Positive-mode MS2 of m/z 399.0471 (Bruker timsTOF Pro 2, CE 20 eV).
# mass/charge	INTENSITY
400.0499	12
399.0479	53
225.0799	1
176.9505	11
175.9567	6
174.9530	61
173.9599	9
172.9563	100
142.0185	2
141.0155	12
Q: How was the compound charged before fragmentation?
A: [M+H]+
Q: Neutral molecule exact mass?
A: 398.0400
Q: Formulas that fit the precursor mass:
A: C15H2F4N10 (-0.5 ppm), C18H14Cl2F2N2O2 (-0.5 ppm), C16H16ClN2O6P (-9.1 ppm); 250 CHNOPSFCl formulas within 10 ppm
Q: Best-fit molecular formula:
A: C18H14Cl2F2N2O2
Q: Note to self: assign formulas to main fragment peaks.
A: 141.0155 C7H3F2O+
Q: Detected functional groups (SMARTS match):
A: amide, benzene ring, piperazine, aryl fluoride, aryl chloride
Q: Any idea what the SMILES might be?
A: O=C(c1cc(F)ccc1F)N1CCN(C(=O)c2cccc(Cl)c2Cl)CC1
